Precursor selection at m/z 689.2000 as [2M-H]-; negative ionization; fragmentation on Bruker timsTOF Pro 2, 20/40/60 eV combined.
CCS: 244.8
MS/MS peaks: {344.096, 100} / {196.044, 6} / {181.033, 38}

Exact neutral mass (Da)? 345.1035. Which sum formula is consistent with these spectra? C18H19NO4S. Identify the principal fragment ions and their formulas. 344.096 C18H18NO4S-; 196.044 C9H10NO2S-; 181.033 C9H9O2S-. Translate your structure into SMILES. C(c1ccccc1)C(NS(=O)(=O)c1ccc2c(c1)CCC2)C(=O)O.
